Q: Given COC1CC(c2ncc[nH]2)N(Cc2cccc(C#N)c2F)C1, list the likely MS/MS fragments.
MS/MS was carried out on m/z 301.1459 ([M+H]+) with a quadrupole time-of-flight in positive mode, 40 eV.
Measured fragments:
s (over 30%): 134.041 [C8H5FN+],201.083 [C12H10FN2+]
m (5 to 30%): 233.109 [C13H14FN2O+]
w (up to 5%): 107.030 [C7H4F+]
